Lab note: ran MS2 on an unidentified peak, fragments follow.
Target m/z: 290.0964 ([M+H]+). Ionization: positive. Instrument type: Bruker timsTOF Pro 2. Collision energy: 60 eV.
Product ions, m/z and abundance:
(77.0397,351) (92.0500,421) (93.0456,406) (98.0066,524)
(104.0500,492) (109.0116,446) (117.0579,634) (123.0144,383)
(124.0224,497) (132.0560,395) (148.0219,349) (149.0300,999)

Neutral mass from [M+H]+: 290.0964 - 1.0073 = 289.0891 Da.
Searched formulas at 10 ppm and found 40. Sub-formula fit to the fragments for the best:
C11H16FN3O3S -1.8 ppm, 100%
C14H15N3O2S +2.2 ppm, 100%
C9H16ClN7S +5.1 ppm, 100%
Equally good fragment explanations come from C14H15N3O2S and C9H16ClN7S. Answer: C14H15N3O2S, with +2.2 ppm error and RDBE 9.
Interpreting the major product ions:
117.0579 C8H7N+, loss of C6H9N2O2S
104.0500 C7H6N+, loss of C7H10N2O2S
93.0456 C5H5N2+, loss of C9H11NO2S
92.0500 C6H6N+, loss of C8H10N2O2S
The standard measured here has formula C14H15N3O2S and structure O=C(O)c1cnc(C=Cc2ccnn2CC2CCC2)s1.
